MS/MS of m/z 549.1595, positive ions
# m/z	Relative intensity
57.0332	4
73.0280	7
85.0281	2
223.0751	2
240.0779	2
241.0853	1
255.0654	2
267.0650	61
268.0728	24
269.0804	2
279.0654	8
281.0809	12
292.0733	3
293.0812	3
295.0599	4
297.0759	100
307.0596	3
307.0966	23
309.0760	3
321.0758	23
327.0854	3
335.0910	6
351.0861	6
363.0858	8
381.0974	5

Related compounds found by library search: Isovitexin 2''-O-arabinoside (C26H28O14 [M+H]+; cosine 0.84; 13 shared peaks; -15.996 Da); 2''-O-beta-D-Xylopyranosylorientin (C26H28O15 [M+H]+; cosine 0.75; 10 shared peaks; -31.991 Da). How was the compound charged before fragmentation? [M+H]+. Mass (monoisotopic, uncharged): 548.1530. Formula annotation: C26H28O13. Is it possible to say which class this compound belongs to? Phenylpropanoids and polyketides > Isoflavonoids. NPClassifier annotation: Shikimates and Phenylpropanoids / Isoflavonoids. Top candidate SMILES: C1(O)C(c2c(O)ccc3c(=O)c(-c4ccc(O)cc4)coc23)OC(COC2OCC(O)C(O)C2O)C(O)C1O. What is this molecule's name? Puerarin 6''-O-xyloside. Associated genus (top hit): Pueraria. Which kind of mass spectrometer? Orbitrap ID-X. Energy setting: NCE 60.
